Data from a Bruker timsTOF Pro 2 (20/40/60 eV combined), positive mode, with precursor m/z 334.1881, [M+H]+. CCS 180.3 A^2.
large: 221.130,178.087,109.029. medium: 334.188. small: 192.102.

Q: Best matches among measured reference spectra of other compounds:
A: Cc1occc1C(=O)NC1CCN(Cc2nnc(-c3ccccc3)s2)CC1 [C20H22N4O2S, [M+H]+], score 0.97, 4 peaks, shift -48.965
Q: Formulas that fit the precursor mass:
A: C16H23N5O3 (+2.2 ppm), C14H28N3O4P (-2.8 ppm), C10H25F2N5O5 (-4.7 ppm); 23 CHNOPSFCl formulas within 10 ppm
Q: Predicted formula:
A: C16H23N5O3
Q: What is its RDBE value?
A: 8
Q: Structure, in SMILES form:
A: Cc1occc1C(=O)NC1CCN(Cc2nc(N(C)C)no2)CC1
